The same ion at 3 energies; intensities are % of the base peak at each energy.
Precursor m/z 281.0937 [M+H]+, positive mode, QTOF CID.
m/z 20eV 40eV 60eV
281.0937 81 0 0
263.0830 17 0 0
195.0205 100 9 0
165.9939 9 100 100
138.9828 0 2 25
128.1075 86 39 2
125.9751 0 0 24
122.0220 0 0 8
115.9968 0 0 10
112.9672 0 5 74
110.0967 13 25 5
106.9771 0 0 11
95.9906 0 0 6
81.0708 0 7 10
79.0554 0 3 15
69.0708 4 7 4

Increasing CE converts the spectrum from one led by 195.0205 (C6H6F3N2S+) to one led by 165.9939 (C5H3F3NS+).
{"formula": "C11H15F3N2OS", "smiles": "c1(C(F)(F)F)cnc(CN2CC(C(C)(C)O)C2)s1"}
